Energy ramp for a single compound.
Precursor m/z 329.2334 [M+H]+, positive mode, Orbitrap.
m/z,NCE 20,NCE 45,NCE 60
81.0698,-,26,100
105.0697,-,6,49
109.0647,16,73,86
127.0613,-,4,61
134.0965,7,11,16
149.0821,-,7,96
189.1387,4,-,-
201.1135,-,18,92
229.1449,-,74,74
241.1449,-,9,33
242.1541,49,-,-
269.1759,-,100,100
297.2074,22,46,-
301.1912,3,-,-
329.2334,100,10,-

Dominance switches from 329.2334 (C19H29N4O+) to 81.0698 (C6H9+) across the collision energy range.
1. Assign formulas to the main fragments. 297.2074 C18H25N4+, 269.1759 C16H21N4+, 241.1449 C14H17N4+, 229.1449 C13H17N4+, 201.1135 C11H13N4+, 149.0821 C7H9N4+, 109.0647 C7H9O+, 105.0697 C8H9+
2. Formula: C19H28N4O
3. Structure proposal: CCn1c(Cc2ccccc2C)nnc1N1CCCC(C)(OC)C1
